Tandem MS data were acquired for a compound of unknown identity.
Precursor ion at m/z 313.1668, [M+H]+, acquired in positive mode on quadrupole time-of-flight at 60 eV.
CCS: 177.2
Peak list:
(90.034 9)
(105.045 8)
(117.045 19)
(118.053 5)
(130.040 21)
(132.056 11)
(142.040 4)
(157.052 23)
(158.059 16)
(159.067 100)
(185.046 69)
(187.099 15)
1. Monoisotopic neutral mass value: 312.1586
2. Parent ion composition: C17H21N4O2+
3. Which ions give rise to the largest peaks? 187.099 C10H11N4+; 185.046 C9H5N4O+; 159.067 C8H7N4+; 157.052 C8H5N4+; 142.040 C8H4N3+
4. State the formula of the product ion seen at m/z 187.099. C10H11N4+
5. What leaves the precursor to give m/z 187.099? C7H10O2
6. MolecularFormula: C17H20N4O2
7. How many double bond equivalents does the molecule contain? 10
8. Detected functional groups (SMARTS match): amide; nitrile; benzene ring; imidazole
9. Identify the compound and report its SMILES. CCn1c(NC(=O)C2CCCOC2C)nc2cc(C#N)ccc21
